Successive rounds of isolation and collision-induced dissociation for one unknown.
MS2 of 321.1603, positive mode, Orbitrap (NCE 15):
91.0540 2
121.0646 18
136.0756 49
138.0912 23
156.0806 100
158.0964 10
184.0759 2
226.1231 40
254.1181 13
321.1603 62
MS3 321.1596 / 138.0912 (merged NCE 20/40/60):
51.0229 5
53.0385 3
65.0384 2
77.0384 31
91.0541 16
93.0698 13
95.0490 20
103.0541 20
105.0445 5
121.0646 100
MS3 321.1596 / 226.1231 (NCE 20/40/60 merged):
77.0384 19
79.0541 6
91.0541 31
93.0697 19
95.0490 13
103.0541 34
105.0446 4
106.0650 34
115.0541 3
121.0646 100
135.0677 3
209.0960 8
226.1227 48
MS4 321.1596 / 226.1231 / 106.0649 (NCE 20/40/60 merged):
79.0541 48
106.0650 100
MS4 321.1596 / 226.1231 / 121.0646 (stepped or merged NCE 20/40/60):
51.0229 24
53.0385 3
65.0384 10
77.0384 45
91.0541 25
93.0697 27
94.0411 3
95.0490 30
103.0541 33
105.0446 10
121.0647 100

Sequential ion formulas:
C20H21N2O2+, minus C12H9NO gives C8H12NO+
C20H21N2O2+, minus C5H5NO gives C15H16NO+, minus C8H8O gives C7H8N+
C20H21N2O2+, minus C5H5NO gives C15H16NO+, minus C7H7N gives C8H9O+
Adduct	[M+H]+
Formula	C20H20N2O2
Smiles	O=C(NCCc1ccc(O)cc1)C(c1ccccc1)n1cccc1
